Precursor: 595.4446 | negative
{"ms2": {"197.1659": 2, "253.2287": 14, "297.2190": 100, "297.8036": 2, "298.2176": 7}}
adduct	[2M-H]-
neutral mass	298.2256
formula	C16H30N2O3
smiles	CCC(C)N(CC(=O)O)CC(=O)NC1CCCC(C)C1C
instrument	Bruker timsTOF Pro 2
collision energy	stepped 20/40/60 eV
ccs	248.4
